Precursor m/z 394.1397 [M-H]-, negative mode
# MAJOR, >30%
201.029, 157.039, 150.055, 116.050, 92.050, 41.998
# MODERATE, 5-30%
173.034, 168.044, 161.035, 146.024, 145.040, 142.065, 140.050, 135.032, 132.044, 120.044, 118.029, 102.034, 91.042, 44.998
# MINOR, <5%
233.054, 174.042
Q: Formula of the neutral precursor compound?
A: C21H21N3O5
Q: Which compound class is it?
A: Carboxylic acids and derivatives
Q: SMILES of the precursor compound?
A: COC(=O)c1ccccc1NC(=O)NC(Cc1c[nH]c2ccccc12)C(=O)OC
Q: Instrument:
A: Orbitrap ID-X
Q: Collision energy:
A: NCE 60%
